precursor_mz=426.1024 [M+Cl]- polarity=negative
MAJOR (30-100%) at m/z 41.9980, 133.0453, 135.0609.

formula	C22H18FN3O3
fragments	135.0609 C9H8F-; 133.0453 C9H6F-; 41.9980 CNO-
diagnostic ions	41.9980 = cyanate
rdbe	15
smiles	NC(=O)c1cccc(Oc2ccc(NC(=O)C3CC3c3ccc(F)cc3)cn2)c1
instrument	Orbitrap ID-X
collision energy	NCE 60
